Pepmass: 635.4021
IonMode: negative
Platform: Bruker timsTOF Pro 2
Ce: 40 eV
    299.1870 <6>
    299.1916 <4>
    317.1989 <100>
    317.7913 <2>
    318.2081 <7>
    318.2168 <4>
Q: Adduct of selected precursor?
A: [2M-H]-
Q: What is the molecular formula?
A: C17H26N4O2
Q: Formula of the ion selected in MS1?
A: C34H51N8O4-
Q: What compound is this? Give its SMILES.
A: C1(NC(=O)c2cc(C3CCCCC3)n[nH]2)(C(N)=O)CCCCC1
Q: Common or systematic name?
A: N-(1-carbamoylcyclohexyl)-3-cyclohexyl-1H-pyrazole-5-carboxamide
